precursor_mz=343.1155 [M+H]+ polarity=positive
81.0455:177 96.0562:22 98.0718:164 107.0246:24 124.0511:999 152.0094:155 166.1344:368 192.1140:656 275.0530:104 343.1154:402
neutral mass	342.1074
formula	C13H16F2N6OS
smiles	Cc1c(NC(=O)Nc2nnc(C(F)F)s2)cnn1C1CCCC1
instrument	Bruker timsTOF Pro 2
collision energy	stepped 20/40/60 eV
ccs	183.2
